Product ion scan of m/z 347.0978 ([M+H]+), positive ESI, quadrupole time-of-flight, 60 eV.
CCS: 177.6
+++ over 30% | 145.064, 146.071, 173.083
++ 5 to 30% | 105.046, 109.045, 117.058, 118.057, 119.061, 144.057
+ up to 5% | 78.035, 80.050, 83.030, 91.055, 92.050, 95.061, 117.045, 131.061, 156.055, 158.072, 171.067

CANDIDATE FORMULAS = C14H18O10 (+1.5 ppm), C16H15FN4O2S (+1.6 ppm), C16H24ClO2PS (-5.2 ppm), C11H21F2N2O4PS (-6.5 ppm), C13H16ClF5N2O (+9.8 ppm); 102 CHNOPSFCl formulas within 10 ppm
FORMULA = C16H15FN4O2S
PRECURSOR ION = C16H16FN4O2S+
FRAGMENTS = 146.071 C8H8N3+; 109.045 C7H6F+
SMILES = O=S(=O)(Cc1ccccc1F)NCc1ccc(-n2cccn2)nc1
